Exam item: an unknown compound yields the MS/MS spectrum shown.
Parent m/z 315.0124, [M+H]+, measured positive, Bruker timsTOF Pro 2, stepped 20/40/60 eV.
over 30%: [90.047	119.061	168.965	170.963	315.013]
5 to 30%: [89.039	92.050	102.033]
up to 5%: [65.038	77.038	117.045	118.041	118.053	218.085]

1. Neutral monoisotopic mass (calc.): 314.0055
2. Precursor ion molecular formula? C15H12BrN2O+
3. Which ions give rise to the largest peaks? 168.965 C7H6Br+; 119.061 C7H7N2+; 90.047 C7H6+
4. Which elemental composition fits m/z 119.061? C7H7N2+
5. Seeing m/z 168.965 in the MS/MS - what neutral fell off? C8H6N2O
6. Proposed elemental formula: C15H11BrN2O
7. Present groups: amide; nitrile; benzene ring; aryl bromide
8. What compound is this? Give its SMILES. N(C(=O)Cc1ccc(Br)cc1)c1ccc(C#N)cc1
